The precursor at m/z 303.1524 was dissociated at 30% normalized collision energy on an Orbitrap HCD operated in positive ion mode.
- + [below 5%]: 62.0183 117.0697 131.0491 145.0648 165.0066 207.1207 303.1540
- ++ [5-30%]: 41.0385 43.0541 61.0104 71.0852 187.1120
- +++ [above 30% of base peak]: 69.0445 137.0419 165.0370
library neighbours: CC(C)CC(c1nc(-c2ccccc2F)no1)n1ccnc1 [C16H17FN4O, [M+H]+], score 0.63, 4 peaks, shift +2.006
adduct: [M+H]+
formula: C17H22N2OS
precursor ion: C17H23N2OS+
groups: thioether, benzene ring, imidazole
smiles: CCCCCOc1ccccc1C(=CSC)n1ccnc1
name: Neticonazole
